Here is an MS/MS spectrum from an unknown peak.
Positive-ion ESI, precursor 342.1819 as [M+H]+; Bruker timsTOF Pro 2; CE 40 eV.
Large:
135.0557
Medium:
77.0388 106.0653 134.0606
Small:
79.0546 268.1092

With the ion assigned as [M+H]+, the free molecule has mass 342.1819 - 1.0073 = 341.1746.
At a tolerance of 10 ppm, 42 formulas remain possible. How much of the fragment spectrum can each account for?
C12H23N9OS 0.0 ppm, 100%
C16H24FN3O4 -1.4 ppm, 100%
C19H23N3O3 +2.0 ppm, 100%
C17H28NO4P -2.8 ppm, 100%
C17H20FN7 -5.3 ppm, 100%
Fragment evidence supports C19H23N3O3 and C17H20FN7 equally; accepted formula C19H23N3O3 at +2.0 ppm with RDBE 10.
Assign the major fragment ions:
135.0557 C7H7N2O+, loss of C12H17NO2
134.0606 C8H8NO+, loss of C11H16N2O2
106.0653 C7H8N+, loss of C12H16N2O3
77.0388 C6H5+, loss of C13H19N3O3; phenyl
Parts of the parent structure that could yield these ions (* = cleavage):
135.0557 *C(=O)c1cc(C2CC2)n(*)n1
106.0653 *Nc1cc(*)ccc1C
Hence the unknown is Cc1ccc(C(=O)O)cc1NC(=O)c1cc(C2CC2)n(C(C)(C)C)n1, corresponding to C19H23N3O3.
